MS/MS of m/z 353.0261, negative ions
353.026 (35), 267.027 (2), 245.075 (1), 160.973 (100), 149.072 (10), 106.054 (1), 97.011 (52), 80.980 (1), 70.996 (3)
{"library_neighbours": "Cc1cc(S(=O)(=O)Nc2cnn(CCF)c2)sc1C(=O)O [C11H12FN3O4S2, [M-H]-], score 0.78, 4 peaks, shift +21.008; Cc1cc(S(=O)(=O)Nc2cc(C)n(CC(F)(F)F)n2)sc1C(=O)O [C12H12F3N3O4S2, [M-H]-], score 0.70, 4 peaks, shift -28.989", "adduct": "[M-H]-", "formula": "C14H14N2O5S2", "smiles": "CC(=O)Nc1ccc(NS(=O)(=O)c2cc(C)c(C(=O)O)s2)cc1", "instrument": "Bruker timsTOF Pro 2", "collision_energy": "stepped 20/40/60 eV", "ccs": "178.6"}
